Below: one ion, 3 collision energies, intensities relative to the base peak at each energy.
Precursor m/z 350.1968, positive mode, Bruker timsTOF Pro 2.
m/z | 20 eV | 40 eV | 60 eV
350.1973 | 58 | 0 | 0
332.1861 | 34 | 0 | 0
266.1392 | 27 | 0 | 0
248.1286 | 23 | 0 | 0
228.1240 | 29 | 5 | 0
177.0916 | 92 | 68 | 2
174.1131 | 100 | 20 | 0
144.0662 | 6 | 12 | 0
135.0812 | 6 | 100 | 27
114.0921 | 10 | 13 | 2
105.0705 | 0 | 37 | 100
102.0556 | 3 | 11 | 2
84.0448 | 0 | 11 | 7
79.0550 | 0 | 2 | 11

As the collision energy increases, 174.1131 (C8H16NO3+) gives way to 105.0705 (C8H9+) as the dominant ion.
ADDUCT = [M+H]+
FORMULA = C19H27NO5
SMILES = Cc1cccc(OCCC(=O)N(CCC(=O)O)C2CCOCC2)c1C
NAME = 3-[3-(2,3-dimethylphenoxy)-N-(oxan-4-yl)propanamido]propanoic acid
